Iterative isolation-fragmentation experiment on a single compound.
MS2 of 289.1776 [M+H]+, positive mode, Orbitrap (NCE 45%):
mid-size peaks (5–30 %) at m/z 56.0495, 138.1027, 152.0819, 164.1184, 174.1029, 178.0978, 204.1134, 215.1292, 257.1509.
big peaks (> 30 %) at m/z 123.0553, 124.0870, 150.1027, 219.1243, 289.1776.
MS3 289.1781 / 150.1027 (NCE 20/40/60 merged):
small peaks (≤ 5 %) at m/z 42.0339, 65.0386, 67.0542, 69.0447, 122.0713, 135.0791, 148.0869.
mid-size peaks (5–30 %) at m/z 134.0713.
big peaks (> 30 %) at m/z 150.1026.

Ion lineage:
C14H21N6O+, minus C6H9N3O gives C8H12N3+
FORMULA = C14H20N6O
SMILES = COc1nc(C)cc(N2CCC(c3nncn3C)CC2)n1
